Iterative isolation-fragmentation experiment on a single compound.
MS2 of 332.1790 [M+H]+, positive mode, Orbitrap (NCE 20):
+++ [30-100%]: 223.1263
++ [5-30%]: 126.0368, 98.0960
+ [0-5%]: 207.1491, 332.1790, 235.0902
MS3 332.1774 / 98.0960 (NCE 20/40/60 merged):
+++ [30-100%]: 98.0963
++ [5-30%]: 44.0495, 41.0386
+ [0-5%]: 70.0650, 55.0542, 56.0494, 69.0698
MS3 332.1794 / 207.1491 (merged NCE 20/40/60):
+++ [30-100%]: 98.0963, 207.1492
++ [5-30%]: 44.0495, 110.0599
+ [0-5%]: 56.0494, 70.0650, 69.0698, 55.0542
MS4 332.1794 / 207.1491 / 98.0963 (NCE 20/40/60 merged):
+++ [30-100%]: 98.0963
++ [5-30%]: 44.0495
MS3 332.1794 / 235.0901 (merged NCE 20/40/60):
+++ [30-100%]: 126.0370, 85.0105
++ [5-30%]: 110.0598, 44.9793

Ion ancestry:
C18H26N3OS+, minus C12H14N2OS gives C6H12N+
C18H26N3OS+, minus C6H7NS gives C12H19N2O+, minus C6H7NO gives C6H12N+
FORMULA: C18H25N3OS
NAME: 4-({1-[(2,4-dimethyl-1,3-thiazol-5-yl)methyl]piperidin-3-yl}methoxy)-2-methylpyridine
SMILES: Cc1nc(C)c(CN2CCCC(COc3ccnc(C)c3)C2)s1
